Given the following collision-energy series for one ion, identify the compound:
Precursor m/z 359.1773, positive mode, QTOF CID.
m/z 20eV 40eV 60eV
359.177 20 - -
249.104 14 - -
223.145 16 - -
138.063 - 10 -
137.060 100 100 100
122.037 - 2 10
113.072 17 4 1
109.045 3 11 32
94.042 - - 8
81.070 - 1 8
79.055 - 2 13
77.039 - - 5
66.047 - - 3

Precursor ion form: [M+H]+. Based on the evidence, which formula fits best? C20H23FN2O3. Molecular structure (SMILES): C(=O)(c1oc(CC)cc1C)N1CCN(C(=O)Cc2ccccc2F)CC1. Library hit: 1-[4-(5-ethyl-3-methylfuran-2-carbonyl)piperazin-1-yl]-2-(2-fluorophenyl)ethan-1-one.
